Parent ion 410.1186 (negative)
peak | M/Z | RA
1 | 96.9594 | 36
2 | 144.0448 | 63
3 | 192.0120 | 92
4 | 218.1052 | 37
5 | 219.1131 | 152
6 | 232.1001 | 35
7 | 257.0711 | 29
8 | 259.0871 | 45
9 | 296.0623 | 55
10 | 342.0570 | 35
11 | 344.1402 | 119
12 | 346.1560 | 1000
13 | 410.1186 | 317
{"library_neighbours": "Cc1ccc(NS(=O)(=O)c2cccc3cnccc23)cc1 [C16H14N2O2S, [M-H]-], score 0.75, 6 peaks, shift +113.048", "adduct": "[M-H]-", "neutral_mass": "411.1253", "formula": "C21H21N3O4S", "smiles": "O=C(Cc1ccc(NS(=O)(=O)c2cccc3cccnc23)cc1)N1CCOCC1", "instrument": "Orbitrap ID-X", "collision_energy": "45% (normalized)"}
